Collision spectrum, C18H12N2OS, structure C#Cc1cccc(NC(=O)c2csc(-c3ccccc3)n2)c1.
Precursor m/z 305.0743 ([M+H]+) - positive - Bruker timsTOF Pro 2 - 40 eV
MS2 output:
(101.0391,29) C8H5+
(116.0501,150) C8H6N+
(128.0499,25) C9H6N+
(133.0112,73)
(160.0218,768) C9H6NS+
(188.0169,1000) C10H6NOS+
(287.0646,48) C18H11N2S+
Collision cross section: 173.8
